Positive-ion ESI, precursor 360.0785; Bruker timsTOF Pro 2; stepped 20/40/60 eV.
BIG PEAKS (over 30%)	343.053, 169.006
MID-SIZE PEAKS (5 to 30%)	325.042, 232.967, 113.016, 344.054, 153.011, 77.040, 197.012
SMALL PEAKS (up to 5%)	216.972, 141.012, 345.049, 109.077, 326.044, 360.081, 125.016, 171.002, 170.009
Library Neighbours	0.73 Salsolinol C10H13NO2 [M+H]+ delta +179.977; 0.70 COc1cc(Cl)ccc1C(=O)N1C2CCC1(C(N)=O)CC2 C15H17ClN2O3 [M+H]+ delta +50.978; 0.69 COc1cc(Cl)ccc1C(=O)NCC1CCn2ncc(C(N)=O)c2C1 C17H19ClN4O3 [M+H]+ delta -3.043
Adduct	[M+NH4]+
Neutral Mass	342.0441
Formula	C14H15ClN2O4S
Groups	carboxylic acid; nitrile; sulfonamide; benzene ring; piperidine; aryl chloride
Smiles	Cc1c(Cl)cc(S(=O)(=O)N2CCCC(C#N)C2)cc1C(=O)O
